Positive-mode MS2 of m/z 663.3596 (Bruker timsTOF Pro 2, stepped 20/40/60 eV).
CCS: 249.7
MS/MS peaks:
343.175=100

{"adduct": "[2M+Na]+", "formula": "C16H24N4O3", "precursor_ion": "C32H48N8NaO6+"}
